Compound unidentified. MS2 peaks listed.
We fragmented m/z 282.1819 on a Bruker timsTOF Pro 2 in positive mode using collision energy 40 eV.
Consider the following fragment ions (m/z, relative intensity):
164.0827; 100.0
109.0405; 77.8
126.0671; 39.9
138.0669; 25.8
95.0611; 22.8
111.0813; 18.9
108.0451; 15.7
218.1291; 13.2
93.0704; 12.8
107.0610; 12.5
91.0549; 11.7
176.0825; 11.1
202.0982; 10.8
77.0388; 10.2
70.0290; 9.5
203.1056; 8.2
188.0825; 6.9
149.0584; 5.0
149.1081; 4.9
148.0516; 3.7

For [M+H]+ the neutral molecule weighs 282.1819 - 1.0073 = 281.1746.
Considering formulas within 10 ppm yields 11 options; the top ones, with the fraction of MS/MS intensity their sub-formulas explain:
C14H23N3O3 +2.4 ppm, 86%
C12H20FN7 -6.4 ppm, 25%
C14H23F4N -7.3 ppm, 31%
The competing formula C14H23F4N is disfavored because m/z 109.0405, explained by C14H23N3O3 as C5H5N2O+, is not a subformula ion of it.
C14H23N3O3 accounts for the largest share of fragment intensity and is selected (+2.4 ppm, RDBE 5).
Working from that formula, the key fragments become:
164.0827 C8H10N3O+, loss of C6H14O2
138.0669 C6H8N3O+, loss of C8H16O2
126.0671 C5H8N3O+, loss of C9H16O2
111.0813 C7H11O+, loss of C7H13N3O2
109.0405 C5H5N2O+, loss of C9H19NO2
Final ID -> CCOC1CC(O)(CNc2nccc(OC)n2)C1(C)C | C14H23N3O3
